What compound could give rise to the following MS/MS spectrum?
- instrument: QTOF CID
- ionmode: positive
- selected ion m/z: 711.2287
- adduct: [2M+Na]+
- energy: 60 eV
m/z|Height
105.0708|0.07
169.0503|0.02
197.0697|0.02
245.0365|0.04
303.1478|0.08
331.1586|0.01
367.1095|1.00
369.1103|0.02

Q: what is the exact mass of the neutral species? 344.1195
Identify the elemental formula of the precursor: C36H40N4NaO6S2+
Major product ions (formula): 105.0708 C8H9+
m/z 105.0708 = C8H9+
Composition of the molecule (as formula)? C18H20N2O3S
Equivalents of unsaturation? 10
Moieties: lactam, sulfonamide, benzene ring
Candidate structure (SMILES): c1ccc2c(c1)N(CCNS(=O)(=O)Cc1cccc(C)c1)C(=O)C2
